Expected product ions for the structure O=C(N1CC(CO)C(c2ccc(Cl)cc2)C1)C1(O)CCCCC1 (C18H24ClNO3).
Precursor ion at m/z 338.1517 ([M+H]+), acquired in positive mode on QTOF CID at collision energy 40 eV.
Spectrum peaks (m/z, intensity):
s 30-100% at m/z 81.071	109.065	125.016	141.071	142.078	151.032	165.047	177.047	292.148.
m 5-30% at m/z 79.055	115.055	116.063	129.070	130.078	149.015	163.031	175.031	194.073	212.084	320.142.
